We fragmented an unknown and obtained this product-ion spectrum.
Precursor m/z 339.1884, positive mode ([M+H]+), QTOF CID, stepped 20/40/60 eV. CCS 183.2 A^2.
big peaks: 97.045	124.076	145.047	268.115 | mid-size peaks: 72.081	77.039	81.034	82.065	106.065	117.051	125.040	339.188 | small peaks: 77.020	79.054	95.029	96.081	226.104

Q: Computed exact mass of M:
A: 338.1806
Q: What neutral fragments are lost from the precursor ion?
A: C4H9N (pyrrolidine) to 268.115
Q: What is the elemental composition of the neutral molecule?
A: C18H24F2N2O2
Q: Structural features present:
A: amide; tertiary amine; pyrrolidine; furan
Q: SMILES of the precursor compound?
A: Cc1ccc(C(CNC(=O)C2C3CC(F)(F)CC32)N2CCCC2)o1
